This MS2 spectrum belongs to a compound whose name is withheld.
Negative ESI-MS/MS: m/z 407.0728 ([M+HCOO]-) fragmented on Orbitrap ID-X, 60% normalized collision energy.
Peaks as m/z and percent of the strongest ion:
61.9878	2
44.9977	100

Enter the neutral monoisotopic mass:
362.0746
What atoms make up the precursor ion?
C18H14ClF2N4O3-
Based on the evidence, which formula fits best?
C17H13ClF2N4O
What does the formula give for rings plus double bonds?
12
Functional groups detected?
amide, benzene ring, pyridine, aryl chloride
Deduced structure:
C1CN(C(=O)c2ccc3nnc(C(F)F)n3c2)C1c1ccc(Cl)cc1
